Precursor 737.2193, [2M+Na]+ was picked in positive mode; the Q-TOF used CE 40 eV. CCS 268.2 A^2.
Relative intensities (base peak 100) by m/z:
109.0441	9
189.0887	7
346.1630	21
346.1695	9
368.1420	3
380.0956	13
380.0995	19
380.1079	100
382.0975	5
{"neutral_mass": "357.1147", "formula": "C18H19N3O3S", "rdbe": "11", "smiles": "Cc1ccccc1NC(=O)CN(C)S(=O)(=O)Cc1ccc(C#N)cc1"}
